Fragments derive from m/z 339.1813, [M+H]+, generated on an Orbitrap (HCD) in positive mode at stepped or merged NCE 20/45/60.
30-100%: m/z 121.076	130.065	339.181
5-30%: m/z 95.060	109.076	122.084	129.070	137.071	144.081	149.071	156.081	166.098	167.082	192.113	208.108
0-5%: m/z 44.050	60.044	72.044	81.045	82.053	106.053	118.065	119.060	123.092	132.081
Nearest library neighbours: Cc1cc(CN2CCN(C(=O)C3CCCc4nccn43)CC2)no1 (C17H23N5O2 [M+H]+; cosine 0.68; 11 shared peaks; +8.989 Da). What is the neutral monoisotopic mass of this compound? 338.1743. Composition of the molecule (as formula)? C19H22N4O2. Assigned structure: O=C(NC(CO)Cc1c[nH]c2ccccc12)C1CCc2nccn2C1.
